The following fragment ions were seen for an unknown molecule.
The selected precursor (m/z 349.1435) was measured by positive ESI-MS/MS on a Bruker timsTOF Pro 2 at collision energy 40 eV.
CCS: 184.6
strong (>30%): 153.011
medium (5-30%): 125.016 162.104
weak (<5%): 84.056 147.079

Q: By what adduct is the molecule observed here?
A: [M+H]+
Q: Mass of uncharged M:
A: 348.1353
Q: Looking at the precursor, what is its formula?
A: C17H22ClN4O2+
Q: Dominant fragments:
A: 153.011 C8H6ClO+, 125.016 C7H6Cl+
Q: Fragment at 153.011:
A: C8H6ClO+
Q: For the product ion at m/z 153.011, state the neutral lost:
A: C9H16N4O
Q: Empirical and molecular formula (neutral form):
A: C17H21ClN4O2
Q: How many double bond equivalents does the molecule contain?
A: 9
Q: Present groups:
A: amide; alcohol; benzene ring; aryl chloride
Q: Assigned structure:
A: n1ncn(C)c1C1CC(O)C(CNC(=O)c2ccc(Cl)cc2C)C1
